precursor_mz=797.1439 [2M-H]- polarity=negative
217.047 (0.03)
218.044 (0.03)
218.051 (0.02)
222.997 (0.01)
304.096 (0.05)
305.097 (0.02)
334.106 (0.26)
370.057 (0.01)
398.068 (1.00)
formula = C18H16F3NO4S
fragments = 334.106 C18H15F3NO2-
rdbe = 10
smiles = Cc1cc(C(=O)NC2CS(=O)(=O)Cc3ccccc32)ccc1OC(F)(F)F
instrument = Bruker timsTOF Pro 2
collision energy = stepped 20/40/60 eV
ccs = 261.3
